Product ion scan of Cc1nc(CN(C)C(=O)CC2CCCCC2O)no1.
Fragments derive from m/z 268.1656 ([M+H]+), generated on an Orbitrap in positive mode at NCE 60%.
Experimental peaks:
44.0493	100
95.0851	82
81.0695	52
67.0539	44
79.0539	17
55.0540	11
93.0695	8
86.0709	5
105.0695	4
43.0177	3
145.0757	3
56.0129	2
